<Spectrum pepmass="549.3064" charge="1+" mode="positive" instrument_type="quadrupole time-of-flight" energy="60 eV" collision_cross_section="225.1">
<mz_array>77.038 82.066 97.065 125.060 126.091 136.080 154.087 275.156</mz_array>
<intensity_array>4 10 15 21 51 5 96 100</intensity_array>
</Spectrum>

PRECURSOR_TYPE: [2M+H]+. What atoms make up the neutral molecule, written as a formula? C13H20F2N2O2. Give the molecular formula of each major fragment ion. 275.156 C13H21F2N2O2+; 126.091 C7H12NO+; 125.060 C7H9O2+; 97.065 C6H9O+; 82.066 C5H8N+. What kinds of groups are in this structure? amide; secondary amine; piperidine; pyrrolidine. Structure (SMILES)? O=C(N1CCCC(F)(F)C1)C12CNCC1CCOC2.
